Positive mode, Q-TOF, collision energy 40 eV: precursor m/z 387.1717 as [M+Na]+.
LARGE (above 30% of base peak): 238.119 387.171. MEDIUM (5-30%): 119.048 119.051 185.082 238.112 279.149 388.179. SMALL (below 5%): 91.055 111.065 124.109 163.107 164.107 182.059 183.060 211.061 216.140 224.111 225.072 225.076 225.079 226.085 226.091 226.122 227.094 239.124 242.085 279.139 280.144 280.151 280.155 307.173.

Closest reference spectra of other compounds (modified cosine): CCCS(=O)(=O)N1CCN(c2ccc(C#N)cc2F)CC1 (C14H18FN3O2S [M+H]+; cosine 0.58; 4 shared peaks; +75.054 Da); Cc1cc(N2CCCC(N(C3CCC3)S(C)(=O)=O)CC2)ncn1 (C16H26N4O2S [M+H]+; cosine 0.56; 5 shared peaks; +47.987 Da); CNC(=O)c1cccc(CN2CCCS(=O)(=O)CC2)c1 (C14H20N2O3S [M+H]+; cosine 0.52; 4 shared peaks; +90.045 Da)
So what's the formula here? C19H28N2O3S
Suggested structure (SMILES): Cc1cccc(C(=O)N2CCCC(N(C3CCC3)S(C)(=O)=O)CC2)c1
Compound: N-cyclobutyl-N-[1-(3-methylbenzoyl)azepan-4-yl]methanesulfonamide
